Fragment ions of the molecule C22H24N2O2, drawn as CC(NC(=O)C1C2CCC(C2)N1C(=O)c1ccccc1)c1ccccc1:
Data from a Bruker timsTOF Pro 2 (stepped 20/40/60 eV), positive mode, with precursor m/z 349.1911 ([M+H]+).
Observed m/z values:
```
77.0386,23 "C6H5+"
79.0546,3 "C6H7+"
103.0546,3 "C8H7+"
105.0340,100 "C7H5O+"
105.0704,22 "C8H9+"
200.1078,81 "C13H14NO+"
228.1027,32 "C14H14NO2+"
245.1288,4 "C14H17N2O2+"
```
CCS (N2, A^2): 187.0
